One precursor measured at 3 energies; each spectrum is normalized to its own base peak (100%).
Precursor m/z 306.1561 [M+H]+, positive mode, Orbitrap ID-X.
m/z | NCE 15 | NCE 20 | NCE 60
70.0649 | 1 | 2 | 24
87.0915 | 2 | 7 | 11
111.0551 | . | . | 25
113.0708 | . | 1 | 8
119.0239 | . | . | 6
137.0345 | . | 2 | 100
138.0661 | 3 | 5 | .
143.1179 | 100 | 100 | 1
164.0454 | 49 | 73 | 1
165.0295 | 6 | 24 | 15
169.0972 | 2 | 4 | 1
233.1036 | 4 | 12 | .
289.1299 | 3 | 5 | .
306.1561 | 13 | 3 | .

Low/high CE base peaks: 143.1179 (C7H15N2O+) / 137.0345 (C6H5N2O2+).
FRAGMENTS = 233.1036 C11H13N4O2+, 164.0454 C7H6N3O2+, 143.1179 C7H15N2O+, 137.0345 C6H5N2O2+, 111.0551 C5H7N2O+, 87.0915 C4H11N2+, 70.0649 C4H8N+
FORMULA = C14H19N5O3
NAME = 5-{[(1-propanoylpyrrolidin-3-yl)carbamoyl]amino}pyridine-2-carboxamide
SMILES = CCC(=O)N1CCC(NC(=O)Nc2ccc(C(N)=O)nc2)C1
